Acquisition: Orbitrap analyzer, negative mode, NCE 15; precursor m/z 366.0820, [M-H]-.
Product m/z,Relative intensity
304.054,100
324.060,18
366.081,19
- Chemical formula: C18H14FN5OS
- What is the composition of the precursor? C18H13FN5OS-
- State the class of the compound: Anilides
- Groups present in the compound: amide; nitrile; thioether; benzene ring; pyridine; aryl fluoride
- Translate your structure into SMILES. CC1(c2cc(NC(=O)c3ccc(C#N)cn3)ccc2F)C=CSC(N)=N1
- State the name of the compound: Atabecestat
